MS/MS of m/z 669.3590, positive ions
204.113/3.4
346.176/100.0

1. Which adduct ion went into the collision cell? [2M+Na]+
2. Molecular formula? C16H25N3O4
3. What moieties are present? amide; imidazole
4. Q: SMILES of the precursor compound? C1(c2nccn2CC)OCCC1NC(=O)COCC1CCCO1
5. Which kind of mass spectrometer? Bruker timsTOF Pro 2
6. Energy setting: 60 eV
7. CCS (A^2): 258.5
